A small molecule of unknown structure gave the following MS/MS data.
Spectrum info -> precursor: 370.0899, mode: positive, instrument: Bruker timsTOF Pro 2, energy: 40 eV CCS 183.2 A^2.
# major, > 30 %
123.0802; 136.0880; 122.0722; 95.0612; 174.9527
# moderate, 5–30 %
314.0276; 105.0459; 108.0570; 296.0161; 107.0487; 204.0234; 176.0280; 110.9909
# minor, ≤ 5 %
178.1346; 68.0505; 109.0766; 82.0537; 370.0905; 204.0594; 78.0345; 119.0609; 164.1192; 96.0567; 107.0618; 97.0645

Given [M+H]+, one obtains M = 370.0899 - 1.0073 = 369.0826 Da.
Taking C15H19N3O4S2 from the 131 candidates at 10 ppm (+2.5 ppm error, RDBE 8).
Taking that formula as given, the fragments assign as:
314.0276 C11H12N3O4S2+, loss of butene (C4H8)
296.0161 C11H10N3O3S2+, loss of C4H10O
174.9527 C5H3O3S2+, loss of C10H17N3O
136.0880 C7H10N3+, loss of C8H10O4S2
122.0722 C6H8N3+, loss of C9H12O4S2
110.9909 C5H3OS+, loss of C10H17N3O3S
105.0459 C6H5N2+, loss of C9H15NO4S2
Which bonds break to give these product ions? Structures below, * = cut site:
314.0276 *n1ncc(NS(=O)(=O)c2cc(C(=O)O)cs2)c1C1CC1
296.0161 *C(=O)c1csc(S(=O)(=O)Nc2cnn(*)c2C2CC2)c1
174.9527 *C(=O)c1csc(S(*)(=O)=O)c1
122.0722 *Nc1cnn(*)c1C1CC1
Candidate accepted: CC(C)Cn1ncc(NS(=O)(=O)c2cc(C(=O)O)cs2)c1C1CC1, C15H19N3O4S2.
